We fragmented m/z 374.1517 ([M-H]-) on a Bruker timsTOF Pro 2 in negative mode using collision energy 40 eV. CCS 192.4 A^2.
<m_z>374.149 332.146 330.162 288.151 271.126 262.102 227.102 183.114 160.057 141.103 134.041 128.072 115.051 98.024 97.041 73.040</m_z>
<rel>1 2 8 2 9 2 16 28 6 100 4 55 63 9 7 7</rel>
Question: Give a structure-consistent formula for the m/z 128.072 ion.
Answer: C6H10NO2-
Question: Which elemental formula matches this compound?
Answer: C19H22FN3O4
Question: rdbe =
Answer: 10
Question: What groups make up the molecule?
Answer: carboxylic acid; amide; benzene ring; indole; piperidine; aryl fluoride
Question: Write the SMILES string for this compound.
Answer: CC(=O)NC(Cc1c[nH]c2cc(F)ccc12)C(=O)N1CCCC(C(=O)O)C1
Question: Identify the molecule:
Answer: 1-[2-acetamido-3-(6-fluoro-1H-indol-3-yl)propanoyl]piperidine-3-carboxylic acid
